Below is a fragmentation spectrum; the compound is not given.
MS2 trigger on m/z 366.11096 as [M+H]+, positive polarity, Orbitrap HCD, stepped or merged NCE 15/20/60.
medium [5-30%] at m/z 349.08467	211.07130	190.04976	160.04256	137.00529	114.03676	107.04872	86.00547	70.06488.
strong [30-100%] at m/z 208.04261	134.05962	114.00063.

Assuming [M+H]+, what neutral mass results? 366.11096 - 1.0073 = 365.1037 Da.
How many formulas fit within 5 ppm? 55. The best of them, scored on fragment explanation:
C11H20ClN7O3S 0.0 ppm, 98%
C10H20N7O4PS +0.5 ppm, 100%
C14H21F2N3O2S2 -1.8 ppm, 100%
C16H19N3O5S -2.4 ppm, 100%
Result: C16H19N3O5S (-2.4 ppm, RDBE 9). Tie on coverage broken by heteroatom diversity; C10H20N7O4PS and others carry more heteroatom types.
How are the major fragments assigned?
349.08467 C16H17N2O5S+, loss of ammonia (H3N)
211.07130 C9H11N2O4+, loss of C7H9NOS
208.04261 C10H10NO2S+, loss of C6H10N2O3
160.04256 C6H10NO2S+, loss of C10H10N2O3
134.05962 C8H8NO+, loss of C8H12N2O4S
114.03676 C5H8NS+, loss of C11H12N2O5
114.00063 C4H4NOS+, loss of C12H16N2O4
107.04872 C7H7O+, loss of C9H13N3O4S
70.06488 C4H8N+, loss of C12H12N2O5S
The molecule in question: amoxicillin (C16H19N3O5S), SMILES CC1(C)SC2C(NC(=O)C(N)c3ccc(O)cc3)C(=O)N2C1C(=O)O.
From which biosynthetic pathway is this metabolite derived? Amino acids and Peptides; β-lactams
Which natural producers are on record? Podophyllum peltatum, Arundo donax
